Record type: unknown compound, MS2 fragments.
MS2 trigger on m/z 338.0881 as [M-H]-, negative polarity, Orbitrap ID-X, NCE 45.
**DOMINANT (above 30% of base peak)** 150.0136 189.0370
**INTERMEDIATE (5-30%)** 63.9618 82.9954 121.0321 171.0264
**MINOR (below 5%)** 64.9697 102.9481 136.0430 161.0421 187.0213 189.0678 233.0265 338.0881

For [M-H]- the neutral molecule weighs 338.0881 + 1.0073 = 339.0954.
There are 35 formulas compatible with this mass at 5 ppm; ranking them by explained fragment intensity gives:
C16H21NO3S2 -2.7 ppm, 99%
C16H18FNO4S +3.9 ppm, 99%
C10H22N5O2PS2 +0.4 ppm, 98%
C9H18FN7O2S2 +1.9 ppm, 98%
Rather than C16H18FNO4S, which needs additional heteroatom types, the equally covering C16H21NO3S2 is selected (-2.7 ppm, RDBE 7).
Peak-by-peak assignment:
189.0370 C11H9OS-, loss of C5H11NO2S
171.0264 C11H7S-, loss of C5H13NO3S
121.0321 C4H9O2S-, loss of C12H11NOS
82.9954 C4H3S-, loss of C12H17NO3S
63.9618 O2S-, loss of C16H20NOS
Hence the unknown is CC(C)CS(=O)(=O)NCc1ccc(C(O)c2ccccc2)s1, corresponding to C16H21NO3S2.
